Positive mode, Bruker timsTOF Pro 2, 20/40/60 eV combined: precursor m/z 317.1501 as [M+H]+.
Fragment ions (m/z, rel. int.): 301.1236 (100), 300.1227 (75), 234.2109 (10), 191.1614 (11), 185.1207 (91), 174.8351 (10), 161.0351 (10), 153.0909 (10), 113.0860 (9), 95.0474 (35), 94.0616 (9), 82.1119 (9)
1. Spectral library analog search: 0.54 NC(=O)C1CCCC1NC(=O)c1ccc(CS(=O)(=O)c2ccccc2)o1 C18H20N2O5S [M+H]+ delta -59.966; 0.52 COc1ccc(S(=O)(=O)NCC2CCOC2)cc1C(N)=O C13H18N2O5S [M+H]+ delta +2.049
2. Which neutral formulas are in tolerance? C8H22FN6O4P (+1.3 ppm), C17H20N2O4 (+1.6 ppm), C14H24ClF3O2 (+3.6 ppm), C9H24N4O6S (+3.7 ppm), C10H25FN4O2S2 (+8.0 ppm); 46 CHNOPSFCl formulas within 10 ppm
3. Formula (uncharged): C17H20N2O4
4. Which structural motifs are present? amide, benzene ring, furan
5. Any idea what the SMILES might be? CCCc1occc1C(=O)Nc1ccc(OCC)cc1C(N)=O
